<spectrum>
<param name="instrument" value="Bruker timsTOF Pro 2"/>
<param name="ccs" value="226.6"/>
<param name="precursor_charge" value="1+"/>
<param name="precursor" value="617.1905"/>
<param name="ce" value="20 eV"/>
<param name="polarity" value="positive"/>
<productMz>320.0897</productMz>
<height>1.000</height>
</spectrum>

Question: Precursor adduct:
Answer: [2M+Na]+
Question: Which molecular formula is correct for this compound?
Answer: C17H15NO4
Question: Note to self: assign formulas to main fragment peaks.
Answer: 320.0897 C17H15NNaO4+
